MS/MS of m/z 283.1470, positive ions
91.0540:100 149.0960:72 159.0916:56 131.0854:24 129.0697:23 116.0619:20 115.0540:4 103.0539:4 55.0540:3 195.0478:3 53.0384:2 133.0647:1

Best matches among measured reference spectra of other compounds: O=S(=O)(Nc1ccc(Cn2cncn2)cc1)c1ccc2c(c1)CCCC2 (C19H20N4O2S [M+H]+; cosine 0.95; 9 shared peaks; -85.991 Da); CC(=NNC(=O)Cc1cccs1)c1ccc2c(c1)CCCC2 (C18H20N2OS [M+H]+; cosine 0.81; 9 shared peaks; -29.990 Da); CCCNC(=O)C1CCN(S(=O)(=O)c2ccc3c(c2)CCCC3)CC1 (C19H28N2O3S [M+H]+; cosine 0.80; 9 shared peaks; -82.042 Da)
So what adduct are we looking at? [M+H]+
Which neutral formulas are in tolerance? C12H24FO4P (+0.4 ppm), C14H22N2O2S (-1.7 ppm), C14H19F5 (-3.4 ppm), C16H23ClO2 (+3.8 ppm), C22H18 (-4.0 ppm); 12 CHNOPSFCl formulas within 5 ppm
Elemental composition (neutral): C14H22N2O2S
Assign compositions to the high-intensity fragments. 131.0854 C10H11+, 129.0697 C10H9+, 91.0540 C7H7+
What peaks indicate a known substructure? 91.0540 = benzyl/tropylium
Enter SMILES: CC(N)CCNS(=O)(=O)c1ccc2c(c1)CCCC2
MS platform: Orbitrap ID-X
Collision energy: 60% (normalized)
